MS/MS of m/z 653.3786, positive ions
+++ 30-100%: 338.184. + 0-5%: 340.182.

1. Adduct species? [2M+Na]+
2. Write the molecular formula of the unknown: C18H25N3O2
3. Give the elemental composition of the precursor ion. C36H50N6NaO4+
4. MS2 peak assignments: 338.184 C18H25N3NaO2+
5. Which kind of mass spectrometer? Bruker timsTOF Pro 2
6. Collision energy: 20 eV
7. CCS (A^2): 264.4
